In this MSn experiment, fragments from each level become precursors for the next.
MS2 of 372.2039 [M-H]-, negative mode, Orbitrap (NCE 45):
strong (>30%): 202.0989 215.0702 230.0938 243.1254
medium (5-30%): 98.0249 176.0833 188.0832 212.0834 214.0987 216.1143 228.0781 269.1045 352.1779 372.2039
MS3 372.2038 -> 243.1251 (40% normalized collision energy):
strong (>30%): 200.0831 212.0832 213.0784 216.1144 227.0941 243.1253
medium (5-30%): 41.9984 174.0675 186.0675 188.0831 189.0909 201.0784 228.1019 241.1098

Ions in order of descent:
C19H26N5O3- -(C6H11NO2)-> C13H15N4O-
Question: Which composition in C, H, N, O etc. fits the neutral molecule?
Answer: C19H27N5O3
Question: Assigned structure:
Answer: Cc1nn(C)c2[nH]c(=O)c(CCC(=O)NCC(=O)N3CCCCC3)c(C)c12
